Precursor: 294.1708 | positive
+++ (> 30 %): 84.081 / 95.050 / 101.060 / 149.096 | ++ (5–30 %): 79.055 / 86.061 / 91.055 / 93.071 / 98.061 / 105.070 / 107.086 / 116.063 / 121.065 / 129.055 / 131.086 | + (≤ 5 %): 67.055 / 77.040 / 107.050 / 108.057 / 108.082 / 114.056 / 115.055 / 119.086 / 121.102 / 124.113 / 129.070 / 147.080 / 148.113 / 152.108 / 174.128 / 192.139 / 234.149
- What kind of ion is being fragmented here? [M+H]+
- Candidate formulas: C13H24FNO5 (-1.1 ppm), C9H20F5N5 (-1.2 ppm), C16H23NO4 (+2.8 ppm), C11H24ClN5O2 (+5.7 ppm); 15 CHNOPSFCl formulas within 10 ppm
- What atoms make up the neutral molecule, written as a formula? C16H23NO4
- How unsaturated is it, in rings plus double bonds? 6
- Suggested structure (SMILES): COC(=O)CCCC(=O)N1CCCCC1c1ccc(C)o1
- Compound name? methyl 5-[2-(5-methylfuran-2-yl)piperidin-1-yl]-5-oxopentanoate
- MS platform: Bruker timsTOF Pro 2
- Collision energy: 40 eV
- CCS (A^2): 167.9
